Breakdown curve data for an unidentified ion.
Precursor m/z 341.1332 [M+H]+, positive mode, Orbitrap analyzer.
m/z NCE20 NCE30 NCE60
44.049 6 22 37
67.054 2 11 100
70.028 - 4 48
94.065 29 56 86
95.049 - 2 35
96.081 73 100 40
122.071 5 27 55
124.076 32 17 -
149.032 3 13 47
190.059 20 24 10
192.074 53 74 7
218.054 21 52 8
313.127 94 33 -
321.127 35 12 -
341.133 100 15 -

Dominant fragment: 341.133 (C14H16F3N6O+) at low energy, 67.054 (C5H7+) at high energy.
- Fragmentation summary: 321.127 C14H15F2N6O+; 218.054 C8H7F3N3O+; 192.074 C7H9F3N3+; 190.059 C7H7F3N3+; 149.032 C5H4F3N2+; 124.076 C7H10NO+; 122.071 C6H8N3+; 96.081 C6H10N+
- Proposed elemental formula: C14H15F3N6O
- SMILES: O=C(C1CCc2n[nH]nc2C1)N1CCn2c(cnc2C(F)(F)F)C1
